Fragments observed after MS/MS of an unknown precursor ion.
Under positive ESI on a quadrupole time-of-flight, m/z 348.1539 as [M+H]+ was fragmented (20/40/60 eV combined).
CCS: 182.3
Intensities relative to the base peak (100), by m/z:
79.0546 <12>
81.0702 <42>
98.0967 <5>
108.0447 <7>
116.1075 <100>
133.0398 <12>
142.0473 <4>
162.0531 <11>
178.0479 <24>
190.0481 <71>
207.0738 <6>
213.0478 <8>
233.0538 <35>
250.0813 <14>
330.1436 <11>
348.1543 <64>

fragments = 250.0813 C9H11F3N3O2+, 233.0538 C9H8F3N2O2+, 190.0481 C8H7F3NO+, 178.0479 C7H7F3NO+, 133.0398 C7H5N2O+, 116.1075 C6H14NO+, 81.0702 C6H9+, 79.0546 C6H7+
formula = C15H20F3N3O3
rdbe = 6
groups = alcohol, urea, pyridine, trifluoromethyl
smiles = O=C(NCc1ccc(OCC(F)(F)F)nc1)NC1CCC(CO)C1
name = 3-[(1S,3R)-3-(hydroxymethyl)cyclopentyl]-1-{[6-(2,2,2-trifluoroethoxy)pyridin-3-yl]methyl}urea
